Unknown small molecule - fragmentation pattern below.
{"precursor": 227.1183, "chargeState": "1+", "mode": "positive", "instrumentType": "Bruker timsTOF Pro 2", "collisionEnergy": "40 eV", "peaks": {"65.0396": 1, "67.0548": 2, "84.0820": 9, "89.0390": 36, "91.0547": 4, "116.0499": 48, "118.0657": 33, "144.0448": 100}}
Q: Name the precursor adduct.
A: [M+H-CH3OH]+
Q: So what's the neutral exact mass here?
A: 258.1368
Q: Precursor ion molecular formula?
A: C14H15N2O+
Q: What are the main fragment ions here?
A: 144.0448 C9H6NO+; 118.0657 C8H8N+; 116.0499 C8H6N+; 84.0820 C5H10N+
Q: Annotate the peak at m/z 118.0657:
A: C8H8N+
Q: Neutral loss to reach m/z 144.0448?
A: C5H9N
Q: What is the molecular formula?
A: C15H18N2O2
Q: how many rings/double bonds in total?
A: 8
Q: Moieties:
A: amide, methoxy, benzene ring, indole
Q: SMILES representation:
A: COC1CCCC1NC(=O)c1cc2ccccc2[nH]1
